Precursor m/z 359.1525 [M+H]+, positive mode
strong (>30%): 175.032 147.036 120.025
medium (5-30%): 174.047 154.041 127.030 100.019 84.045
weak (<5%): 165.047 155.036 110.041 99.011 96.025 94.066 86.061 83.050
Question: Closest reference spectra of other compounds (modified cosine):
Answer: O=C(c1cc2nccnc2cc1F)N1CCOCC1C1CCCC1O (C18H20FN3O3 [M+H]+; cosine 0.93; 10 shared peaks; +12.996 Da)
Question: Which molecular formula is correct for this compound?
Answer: C18H19FN4O3
Question: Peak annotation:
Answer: 175.032 C9H4FN2O+, 174.047 C9H5FN3+, 147.036 C8H4FN2+, 84.045 C4H6NO+, 83.050 C5H7O+
Question: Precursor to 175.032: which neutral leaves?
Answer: C9H16N2O2
Question: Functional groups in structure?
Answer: amide, lactam, benzene ring, aryl fluoride
Question: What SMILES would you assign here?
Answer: c1cnc2cc(F)c(C(=O)NC3CCN(C4CCOCC4)C3=O)cc2n1
Question: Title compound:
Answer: 7-fluoro-N-[1-(oxan-4-yl)-2-oxopyrrolidin-3-yl]quinoxaline-6-carboxamide
Question: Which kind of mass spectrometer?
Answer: Bruker timsTOF Pro 2
Question: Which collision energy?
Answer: 60 eV
Question: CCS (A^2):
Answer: 185.9
